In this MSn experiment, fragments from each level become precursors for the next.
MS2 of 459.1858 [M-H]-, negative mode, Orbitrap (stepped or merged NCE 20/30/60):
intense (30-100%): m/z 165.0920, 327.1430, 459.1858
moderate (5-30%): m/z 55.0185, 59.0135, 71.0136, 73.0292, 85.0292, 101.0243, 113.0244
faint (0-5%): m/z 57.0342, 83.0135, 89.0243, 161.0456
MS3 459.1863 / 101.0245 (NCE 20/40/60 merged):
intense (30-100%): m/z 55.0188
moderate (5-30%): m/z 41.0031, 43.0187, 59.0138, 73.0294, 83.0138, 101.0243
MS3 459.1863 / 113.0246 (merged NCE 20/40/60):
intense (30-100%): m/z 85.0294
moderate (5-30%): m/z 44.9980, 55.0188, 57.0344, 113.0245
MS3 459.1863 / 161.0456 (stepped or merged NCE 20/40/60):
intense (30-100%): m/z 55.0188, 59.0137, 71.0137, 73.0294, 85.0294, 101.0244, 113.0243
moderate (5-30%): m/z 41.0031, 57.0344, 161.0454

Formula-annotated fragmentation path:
C21H31O11-, minus C17H26O8 gives C4H5O3-
C21H31O11-, minus C16H26O8 gives C5H5O3-
C21H31O11-, minus C15H22O6 gives C6H9O5-
FORMULA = C21H32O11
NP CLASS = Shikimates and Phenylpropanoids > Phenylethanoids (C6-C2)
SMILES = CC(CCc1ccc(O)cc1)OC1OC(COC2OC(CO)C(O)C2O)C(O)C(O)C1O
MAIN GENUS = Betula
